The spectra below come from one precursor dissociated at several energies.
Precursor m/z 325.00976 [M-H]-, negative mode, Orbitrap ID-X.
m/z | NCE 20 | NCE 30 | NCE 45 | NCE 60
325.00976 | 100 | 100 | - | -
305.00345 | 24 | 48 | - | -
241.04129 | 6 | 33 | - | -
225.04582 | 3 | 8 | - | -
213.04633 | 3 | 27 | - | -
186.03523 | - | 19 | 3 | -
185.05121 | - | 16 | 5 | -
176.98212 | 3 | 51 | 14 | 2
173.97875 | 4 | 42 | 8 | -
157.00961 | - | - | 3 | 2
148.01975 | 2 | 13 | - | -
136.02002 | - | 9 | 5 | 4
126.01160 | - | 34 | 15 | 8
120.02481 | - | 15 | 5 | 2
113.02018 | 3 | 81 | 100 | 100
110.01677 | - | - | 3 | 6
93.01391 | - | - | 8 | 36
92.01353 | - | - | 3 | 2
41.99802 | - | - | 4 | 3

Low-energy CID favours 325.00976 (C13H7F2N2O4S-), whereas high-energy CID favours 113.02018 (C6H3F2-).
Dominant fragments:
305.00345 C13H6FN2O4S-, 113.02018 C6H3F2-, 93.01391 C6H2F-
Composition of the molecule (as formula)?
C13H8F2N2O4S
Annotated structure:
O=S(=O)(Nc1cc(-c2ccoc2)no1)c1ccc(F)cc1F
State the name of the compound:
2,4-DIFLUORO-N-[3-(FURAN-3-YL)-1,2-OXAZOL-5-YL]BENZENE-1-SULFONAMIDE
